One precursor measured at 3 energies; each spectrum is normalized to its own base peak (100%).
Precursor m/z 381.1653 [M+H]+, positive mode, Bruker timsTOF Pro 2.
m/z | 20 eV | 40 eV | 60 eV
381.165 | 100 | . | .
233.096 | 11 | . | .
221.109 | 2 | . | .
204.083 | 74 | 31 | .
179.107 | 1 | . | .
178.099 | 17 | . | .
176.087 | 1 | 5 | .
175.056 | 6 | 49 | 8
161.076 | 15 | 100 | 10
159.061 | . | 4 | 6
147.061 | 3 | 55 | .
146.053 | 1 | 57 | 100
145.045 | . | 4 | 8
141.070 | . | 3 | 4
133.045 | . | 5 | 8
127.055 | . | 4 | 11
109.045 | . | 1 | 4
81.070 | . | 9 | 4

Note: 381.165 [C19H26FN2O3S+] is the top peak at low CE, replaced by 146.053 [C10H7F+] once the energy is high.
Fragments	204.083 C12H11FNO+, 175.056 C11H8FO+, 161.076 C11H10F+, 147.061 C10H8F+, 146.053 C10H7F+, 127.055 C10H7+
Formula	C19H25FN2O3S
Smiles	CS(=O)(=O)C1CCC(NC(=O)N2CC=C(c3ccc(F)cc3)CC2)CC1
